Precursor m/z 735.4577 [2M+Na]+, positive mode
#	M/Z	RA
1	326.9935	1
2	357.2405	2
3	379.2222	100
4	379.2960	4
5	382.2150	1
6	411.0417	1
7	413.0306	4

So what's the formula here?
C19H28N6O
Main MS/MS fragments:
379.2222 C19H28N6NaO+
Double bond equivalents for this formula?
9
Which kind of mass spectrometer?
Bruker timsTOF Pro 2
Collision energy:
40 eV
CCS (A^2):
275.1
